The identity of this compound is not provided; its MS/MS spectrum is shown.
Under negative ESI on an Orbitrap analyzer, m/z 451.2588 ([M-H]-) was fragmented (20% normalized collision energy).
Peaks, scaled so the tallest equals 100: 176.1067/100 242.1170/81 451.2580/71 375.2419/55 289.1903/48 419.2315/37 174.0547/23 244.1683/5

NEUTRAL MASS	452.2675
PRECURSOR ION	C27H35N2O4-
FRAGMENTS	375.2419 C25H31N2O-, 242.1170 C15H16NO2-, 176.1067 C11H14NO-
FORMULA	C27H36N2O4
RDBE	11
GROUPS	ester, amide, methoxy, benzene ring
SMILES	COC(=O)C(Cc1ccccc1)NC(=O)C(CC(C)C)NC(=O)c1ccc(C(C)(C)C)cc1
